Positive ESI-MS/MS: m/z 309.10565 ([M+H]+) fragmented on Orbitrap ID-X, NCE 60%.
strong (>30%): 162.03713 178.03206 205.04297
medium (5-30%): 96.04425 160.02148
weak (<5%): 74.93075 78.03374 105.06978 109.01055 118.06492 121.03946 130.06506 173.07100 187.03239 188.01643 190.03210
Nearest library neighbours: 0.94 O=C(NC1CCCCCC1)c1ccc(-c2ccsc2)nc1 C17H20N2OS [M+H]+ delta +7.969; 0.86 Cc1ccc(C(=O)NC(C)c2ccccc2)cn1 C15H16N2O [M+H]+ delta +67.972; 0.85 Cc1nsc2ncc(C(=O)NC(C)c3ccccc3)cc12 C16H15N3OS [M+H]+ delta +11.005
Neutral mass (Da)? 308.0983
Formulas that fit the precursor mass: C12H15F3N2O4 (-0.1 ppm), C18H16N2OS (+0.1 ppm), C10H12N8O4 (+0.7 ppm), C13H16F4N2S (+4.4 ppm), C7H19ClF2N6OS (-4.5 ppm); 22 CHNOPSFCl formulas within 5 ppm
Q: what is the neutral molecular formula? C18H16N2OS
Parent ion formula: C18H17N2OS+
Peak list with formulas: 205.04297 C10H9N2OS+, 190.03210 C10H8NOS+, 162.03713 C9H8NS+, 160.02148 C9H6NS+, 105.06978 C8H9+
Notes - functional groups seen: amide, benzene ring, pyridine, thiophene
SMILES: CC(NC(=O)c1ccc(-c2cccs2)nc1)c1ccccc1
Substance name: N-(1-PHENYLETHYL)-6-(THIOPHEN-2-YL)PYRIDINE-3-CARBOXAMIDE
